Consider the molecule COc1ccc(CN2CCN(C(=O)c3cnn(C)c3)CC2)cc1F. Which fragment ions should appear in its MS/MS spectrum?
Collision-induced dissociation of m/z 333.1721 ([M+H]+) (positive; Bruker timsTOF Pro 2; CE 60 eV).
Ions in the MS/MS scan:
| Product m/z | Rel. Int. | annotation |
| :-: | :-: | :-: |
| 139.0561 | 100 | C8H8FO+ |
| 77.0387 | 40 | C6H5+ |
| 105.0338 | 21 | C7H5O+ |
| 96.0372 | 19 | C6H5F+ |
| 109.0431 | 15 | C7H6F+ |
| 124.0323 | 9 |  |
| 91.0544 | 7 | C7H7+ |
| 95.0292 | 3 | C6H4F+ |
| 83.0287 | 2 | C5H4F+ |
Collision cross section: 185.2
